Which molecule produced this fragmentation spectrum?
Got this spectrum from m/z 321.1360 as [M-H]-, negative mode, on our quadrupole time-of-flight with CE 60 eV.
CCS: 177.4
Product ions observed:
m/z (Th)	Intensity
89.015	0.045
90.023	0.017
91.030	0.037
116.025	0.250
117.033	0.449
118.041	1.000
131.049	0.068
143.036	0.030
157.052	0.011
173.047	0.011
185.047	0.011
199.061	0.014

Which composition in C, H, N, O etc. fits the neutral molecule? C18H18N4O2. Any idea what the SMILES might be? Cc1ccccc1C1CN(C(=O)c2ccc3nc[nH]c3n2)CCO1.
